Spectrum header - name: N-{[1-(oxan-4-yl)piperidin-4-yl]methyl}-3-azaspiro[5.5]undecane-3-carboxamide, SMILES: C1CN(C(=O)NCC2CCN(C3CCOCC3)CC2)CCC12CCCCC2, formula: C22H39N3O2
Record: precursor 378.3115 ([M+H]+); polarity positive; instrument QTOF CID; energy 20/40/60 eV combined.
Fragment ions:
81.0704 : 2 "C6H9+", 95.0863 : 3 "C7H11+", 141.1031 : 4 "C7H13N2O+", 153.1033 : 8 "C8H13N2O+", 154.1600 : 10 "C10H20N+", 180.1392 : 11 "C11H18NO+", 182.1545 : 4 "C11H20NO+", 225.1608 : 100 "C12H21N2O2+", 378.3126 : 84 "C22H40N3O2+"
Ion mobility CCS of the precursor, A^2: 200.8
